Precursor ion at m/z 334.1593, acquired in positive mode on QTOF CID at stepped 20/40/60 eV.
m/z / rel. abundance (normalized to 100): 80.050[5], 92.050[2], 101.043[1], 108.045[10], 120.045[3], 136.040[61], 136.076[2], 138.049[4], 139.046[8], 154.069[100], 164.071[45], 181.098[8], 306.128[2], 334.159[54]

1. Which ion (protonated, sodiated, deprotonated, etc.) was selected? [M+H]+
2. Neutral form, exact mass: 333.1511
3. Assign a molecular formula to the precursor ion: C17H24N3O2S+
4. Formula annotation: C17H23N3O2S
5. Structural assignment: CCOc1nc(C)ccc1C(=O)NCCc1nc(CC)c(C)s1
